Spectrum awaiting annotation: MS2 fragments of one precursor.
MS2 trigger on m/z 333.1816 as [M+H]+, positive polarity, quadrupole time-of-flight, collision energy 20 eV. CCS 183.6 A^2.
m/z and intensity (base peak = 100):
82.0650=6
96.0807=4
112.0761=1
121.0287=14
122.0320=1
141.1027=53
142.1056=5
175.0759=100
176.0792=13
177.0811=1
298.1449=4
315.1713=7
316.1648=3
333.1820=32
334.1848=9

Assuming [M+H]+, what neutral mass results? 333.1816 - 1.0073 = 332.1743 Da.
Within 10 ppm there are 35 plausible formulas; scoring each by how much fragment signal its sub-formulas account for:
C11H24N8O2S +0.1 ppm, 37%
C9H26FN6O4P +1.8 ppm, 50%
C18H24N2O4 +2.2 ppm, 84%
C12H25N6O3P +5.3 ppm, 35%
C23H24O2 -10.0 ppm, 52%
The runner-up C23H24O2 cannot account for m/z 141.1027, which C18H24N2O4 explains as C7H13N2O+.
C18H24N2O4 is favoured by the fragmentation data (+2.2 ppm; RDBE 8).
How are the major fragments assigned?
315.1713 C18H23N2O3+, loss of water (H2O)
298.1449 C18H20NO3+, loss of H5NO
175.0759 C11H11O2+, loss of C7H14N2O2
141.1027 C7H13N2O+, loss of C11H12O3
121.0287 C7H5O2+, loss of C11H20N2O2
96.0807 C6H10N+, loss of C12H15NO4
82.0650 C5H8N+, loss of C13H17NO4
Confirmed: NC(=O)CC1(O)CCCN(C(=O)c2ccc(OC3CCC3)cc2)C1 (C18H24N2O4).
